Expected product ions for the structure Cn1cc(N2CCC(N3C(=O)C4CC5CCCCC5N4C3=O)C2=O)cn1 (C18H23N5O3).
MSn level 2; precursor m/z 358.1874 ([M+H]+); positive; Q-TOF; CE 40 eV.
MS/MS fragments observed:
358.187[67] C18H24N5O3+ | 207.088[59] C9H11N4O2+ | 181.109[27] C8H13N4O+ | 164.082[100] C8H10N3O+ | 124.112[79] C8H14N+ | 110.071[95] C5H8N3+ | 107.086[18] C8H11+
Collision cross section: 185.8
